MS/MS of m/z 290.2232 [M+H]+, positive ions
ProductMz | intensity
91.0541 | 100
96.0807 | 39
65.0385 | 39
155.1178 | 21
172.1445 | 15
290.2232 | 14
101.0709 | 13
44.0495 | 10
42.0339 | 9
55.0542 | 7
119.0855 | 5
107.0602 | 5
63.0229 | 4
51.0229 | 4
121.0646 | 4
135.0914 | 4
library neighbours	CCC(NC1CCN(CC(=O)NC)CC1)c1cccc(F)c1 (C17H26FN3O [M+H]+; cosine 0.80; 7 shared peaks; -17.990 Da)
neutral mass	289.2154
formula	C17H27N3O
groups	amide; secondary amine; tertiary amine; benzene ring; piperidine
smiles	CCC(NC1CCN(CC(=O)NC)CC1)c1ccccc1
instrument	Orbitrap ID-X, MSn scans merged into one pseudo-MS2
collision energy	merged NCE 20/30/40/45/60
